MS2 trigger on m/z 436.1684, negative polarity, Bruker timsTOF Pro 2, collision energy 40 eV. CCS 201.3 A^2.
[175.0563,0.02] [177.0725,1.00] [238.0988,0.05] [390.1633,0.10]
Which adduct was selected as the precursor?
[M+HCOO]-
Possible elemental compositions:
C23H22FN3O2 (+1.5 ppm), C16H30N3O4PS (+1.9 ppm), C13H28F2N3O6P (+4.6 ppm), C19H28ClF2NO3 (-6.1 ppm), C16H27F2N5S2 (+6.7 ppm); 99 CHNOPSFCl formulas within 10 ppm
Suggest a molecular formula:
C23H22FN3O2
Neutral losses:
CH2O2 (formic acid from the adduct) to 390.1633
Number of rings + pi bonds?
14
Structure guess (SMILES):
c1cn(Cc2cccc(CNC(=O)C3CC34CCOc3ccc(F)cc34)c2)cn1
